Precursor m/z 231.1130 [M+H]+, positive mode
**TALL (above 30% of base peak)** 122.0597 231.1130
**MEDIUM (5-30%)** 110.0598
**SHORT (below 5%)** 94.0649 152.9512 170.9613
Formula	C13H14N2O2
Precursor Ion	C13H15N2O2+
Fragments	122.0597 C7H8NO+, 110.0598 C6H8NO+
Class	Diphenylmethanes
Smiles	Nc1ccc(O)c(Cc2cc(N)ccc2O)c1
Name	2,2'-Methylenebis(4-aminophenol)
Instrument	Orbitrap ID-X
Collision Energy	NCE 20%
